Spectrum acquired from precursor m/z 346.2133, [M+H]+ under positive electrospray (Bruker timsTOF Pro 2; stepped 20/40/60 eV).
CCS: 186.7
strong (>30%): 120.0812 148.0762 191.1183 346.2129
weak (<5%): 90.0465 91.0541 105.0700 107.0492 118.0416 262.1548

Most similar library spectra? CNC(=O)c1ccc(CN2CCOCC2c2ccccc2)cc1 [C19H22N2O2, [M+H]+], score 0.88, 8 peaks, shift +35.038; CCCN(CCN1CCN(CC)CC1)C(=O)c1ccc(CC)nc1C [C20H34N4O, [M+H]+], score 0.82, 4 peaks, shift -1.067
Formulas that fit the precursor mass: C19H27N3O3 (+2.3 ppm), C9H25F2N9O3 (+3.4 ppm), C13H28N7O2P (+5.3 ppm); 26 CHNOPSFCl formulas within 10 ppm
Molecular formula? C19H27N3O3
Translate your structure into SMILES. CNC(=O)c1ccc(CN(C)CC(=O)N2CCOCC2C2CC2)cc1
